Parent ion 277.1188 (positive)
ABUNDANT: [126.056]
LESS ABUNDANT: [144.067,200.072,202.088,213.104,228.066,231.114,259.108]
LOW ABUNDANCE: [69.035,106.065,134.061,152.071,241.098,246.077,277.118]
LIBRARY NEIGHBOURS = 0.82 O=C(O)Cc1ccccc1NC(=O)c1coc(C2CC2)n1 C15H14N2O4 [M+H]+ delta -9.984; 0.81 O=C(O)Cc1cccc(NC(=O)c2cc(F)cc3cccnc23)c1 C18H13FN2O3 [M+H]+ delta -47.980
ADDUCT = [M+H]+
NEUTRAL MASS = 276.1110
FORMULA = C14H16N2O4
PRECURSOR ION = C14H17N2O4+
FRAGMENTS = 259.108 C14H15N2O3+, 231.114 C13H15N2O2+, 228.066 C13H10NO3+, 213.104 C13H13N2O+, 202.088 C12H12NO2+, 200.072 C12H10NO2+, 126.056 C6H8NO2+, 69.035 C4H5O+
GROUPS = carboxylic acid, amide, benzene ring
SMILES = C1(C(=O)NC)(C(=O)Nc2cccc(CC(=O)O)c2)CC1
INSTRUMENT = Bruker timsTOF Pro 2
COLLISION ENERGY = 20 eV
CCS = 162.2
